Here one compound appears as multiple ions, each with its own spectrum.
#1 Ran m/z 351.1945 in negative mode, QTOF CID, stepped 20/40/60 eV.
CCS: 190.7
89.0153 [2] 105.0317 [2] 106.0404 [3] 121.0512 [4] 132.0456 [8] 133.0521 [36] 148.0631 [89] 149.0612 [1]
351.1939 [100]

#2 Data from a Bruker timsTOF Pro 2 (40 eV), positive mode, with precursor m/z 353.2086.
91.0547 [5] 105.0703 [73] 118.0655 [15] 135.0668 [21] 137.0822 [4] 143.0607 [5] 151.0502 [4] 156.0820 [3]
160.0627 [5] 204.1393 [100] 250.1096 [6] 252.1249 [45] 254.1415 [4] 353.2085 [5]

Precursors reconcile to 352.2018 from 351.1945 as [M-H]-, 352.2013 from 353.2086 as [M+H]+.
Q: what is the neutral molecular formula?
C19H24N6O
Exercise: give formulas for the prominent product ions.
from the [M+H]+ precursor, 252.1249 C14H14N5+; 204.1393 C13H18NO+; 135.0668 C6H7N4+; 118.0655 C8H8N+; 105.0703 C8H9+
Molecule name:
1-({2-[({3-methyl-[1,2,4]triazolo[4,3-b]pyridazin-6-yl}amino)methyl]phenyl}methyl)piperidin-4-ol
Compound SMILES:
Cc1nnc2ccc(NCc3ccccc3CN3CCC(O)CC3)nn12
